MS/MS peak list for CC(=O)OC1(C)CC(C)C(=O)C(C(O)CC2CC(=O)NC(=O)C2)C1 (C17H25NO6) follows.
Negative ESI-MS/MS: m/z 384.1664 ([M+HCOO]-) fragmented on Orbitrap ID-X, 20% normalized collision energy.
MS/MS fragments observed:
strong (>30%): 154.0506 [C7H8NO3-] 44.9979 [CHO2-]
medium (5-30%): 278.1378
